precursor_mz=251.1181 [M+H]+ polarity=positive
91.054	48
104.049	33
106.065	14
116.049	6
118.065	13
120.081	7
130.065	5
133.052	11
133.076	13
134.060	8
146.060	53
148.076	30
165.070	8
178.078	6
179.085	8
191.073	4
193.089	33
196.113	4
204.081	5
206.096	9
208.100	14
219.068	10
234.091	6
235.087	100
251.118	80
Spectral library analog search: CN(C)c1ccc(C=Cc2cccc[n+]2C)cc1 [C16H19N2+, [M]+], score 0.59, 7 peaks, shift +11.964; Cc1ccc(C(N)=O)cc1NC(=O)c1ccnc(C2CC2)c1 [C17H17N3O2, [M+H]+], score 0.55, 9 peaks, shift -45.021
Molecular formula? C16H14N2O
Fragmentation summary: 235.087 C15H11N2O+, 234.091 C16H12NO+, 219.068 C15H9NO+, 208.100 C14H12N2+, 133.076 C8H9N2+, 91.054 C7H7+
Superclass/class: Organoheterocyclic compounds / Diazanaphthalenes
Canonical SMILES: c12ccccc1c(=O)nc(Cc1ccccc1)n2C
Compound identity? Arborine
Which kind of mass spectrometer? Orbitrap ID-X
Collision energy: NCE 60
